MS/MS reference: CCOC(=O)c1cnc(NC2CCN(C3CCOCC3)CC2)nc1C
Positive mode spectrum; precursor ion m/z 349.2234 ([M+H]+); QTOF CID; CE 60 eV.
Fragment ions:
124.1128(100)(C8H14N+) 81.0700(53)(C6H9+) 192.0776(34)(C9H10N3O2+) 79.0545(33)(C6H7+) 154.0617(32)(C6H8N3O2+) 98.0967(28)(C6H12N+) 206.0923(19)(C10H12N3O2+) 70.0652(18)(C4H8N+) 84.0808(16)(C5H10N+) 82.0653(15)(C5H8N+) 136.0515(14)(C6H6N3O+) 166.0614(13)(C7H8N3O2+)
Ion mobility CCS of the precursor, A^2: 186.1
